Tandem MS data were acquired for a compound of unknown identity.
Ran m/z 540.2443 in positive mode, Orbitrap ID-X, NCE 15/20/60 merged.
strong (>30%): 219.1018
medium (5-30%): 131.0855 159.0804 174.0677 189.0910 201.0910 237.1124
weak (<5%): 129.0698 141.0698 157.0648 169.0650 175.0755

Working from [M+NH4]+: M = 540.2443 - 18.0338 = 522.2105 Da.
Within 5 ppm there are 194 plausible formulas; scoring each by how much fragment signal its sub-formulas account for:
C21H31N8O6P +0.1 ppm, 100%
C26H34O11 +0.7 ppm, 100%
C27H38O6S2 -1.0 ppm, 100%
Tied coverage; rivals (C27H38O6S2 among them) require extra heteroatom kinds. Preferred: C26H34O11, +0.7 ppm, RDBE 10.
The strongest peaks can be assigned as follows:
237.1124 C13H17O4+, loss of C13H21NO7
219.1018 C13H15O3+, loss of C13H23NO8
201.0910 C13H13O2+, loss of C13H25NO9
189.0910 C12H13O2+, loss of C14H25NO9
174.0677 C11H10O2+, loss of C15H28NO9
Fragment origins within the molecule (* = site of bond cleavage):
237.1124 *OCC1Cc2cc(OC)c(O)cc2C(*)C1CO
219.1018 *CC1Cc2cc(OC)c(O)cc2C(*)C1CO
Answer: C26H34O11, COc1cc(C2c3cc(O)c(OC)cc3CC(COC3OC(CO)C(O)C(O)C3O)C2CO)ccc1O
What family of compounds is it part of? Lignan glycosides
